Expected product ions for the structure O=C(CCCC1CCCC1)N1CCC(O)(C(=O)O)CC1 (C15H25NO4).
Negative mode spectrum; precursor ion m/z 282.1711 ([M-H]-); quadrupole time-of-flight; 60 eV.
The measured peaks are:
69.034 23 C4H5O-
98.061 15 C5H8NO-
136.114 3 C9H14N-
154.123 100 C9H16NO-
168.140 10 C10H18NO-
